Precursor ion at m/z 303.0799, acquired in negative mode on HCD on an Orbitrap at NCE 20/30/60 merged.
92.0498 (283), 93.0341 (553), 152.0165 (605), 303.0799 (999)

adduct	[M-H]-
candidate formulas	C9H17N6O2PS (+0.1 ppm), C8H13FN8O2S (+1.8 ppm), C15H16N2O3S (-3.2 ppm); 29 CHNOPSFCl formulas within 5 ppm
formula	C15H16N2O3S
precursor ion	C15H15N2O3S-
fragments	93.0341 C6H5O-
smiles	Cc1sc(NC(=O)COc2ccccc2)c(C(N)=O)c1C
name	4,5-dimethyl-2-(2-phenoxyacetamido)thiophene-3-carboxamide
